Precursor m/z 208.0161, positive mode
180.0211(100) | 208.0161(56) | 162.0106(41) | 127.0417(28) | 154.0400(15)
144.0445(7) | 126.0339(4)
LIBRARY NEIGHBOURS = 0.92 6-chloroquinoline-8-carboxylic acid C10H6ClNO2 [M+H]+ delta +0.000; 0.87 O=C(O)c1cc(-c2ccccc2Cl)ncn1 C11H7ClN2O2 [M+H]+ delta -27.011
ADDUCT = [M+H]+
FORMULA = C10H6ClNO2
NEUTRAL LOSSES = CO (carbon monoxide) to 180.0211; CH2O2 (formic acid (or H2O + CO)) to 162.0106
SMILES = c1c(Cl)c(C(=O)O)nc2ccccc12
INSTRUMENT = Orbitrap ID-X
COLLISION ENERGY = NCE 20/30/60 merged
